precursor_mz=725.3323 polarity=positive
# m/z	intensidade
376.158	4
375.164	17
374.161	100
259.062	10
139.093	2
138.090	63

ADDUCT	[2M+Na]+
NEUTRAL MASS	351.1714
FORMULA	C18H26ClN3O2
FRAGMENTS	138.090 C6H13NNaO+
RDBE	7
GROUPS	alcohol, aniline nitrogen, urea, benzene ring, piperidine, aryl chloride
SMILES	CN(CC1(CO)CC1)C(=O)NC1CCCN(c2ccccc2Cl)C1
INSTRUMENT	Bruker timsTOF Pro 2
COLLISION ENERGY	60 eV
CCS	265.1
